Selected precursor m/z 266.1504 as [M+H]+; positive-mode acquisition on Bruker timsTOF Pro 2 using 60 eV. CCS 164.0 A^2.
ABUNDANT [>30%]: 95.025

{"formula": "C13H19N3O3", "precursor_ion": "C13H20N3O3+", "fragments": "95.025 C4H3N2O+", "name": "3-[(1-cyclopentyl-1H-pyrazol-5-yl)formamido]-2-methylpropanoic acid", "smiles": "CC(CNC(=O)c1ccnn1C1CCCC1)C(=O)O"}
